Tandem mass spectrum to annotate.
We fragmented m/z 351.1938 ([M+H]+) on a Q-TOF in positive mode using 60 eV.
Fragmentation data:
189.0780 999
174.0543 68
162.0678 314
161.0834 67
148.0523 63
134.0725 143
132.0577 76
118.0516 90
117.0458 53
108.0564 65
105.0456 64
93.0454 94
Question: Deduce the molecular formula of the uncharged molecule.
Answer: C19H22N6O
Question: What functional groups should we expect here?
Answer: amide; aniline nitrogen; benzene ring; pyrrolidine; pyrazole
Question: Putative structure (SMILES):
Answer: Cc1nn(C)c(-n2cccn2)c1C(=O)N1CCC(Nc2ccccc2)C1
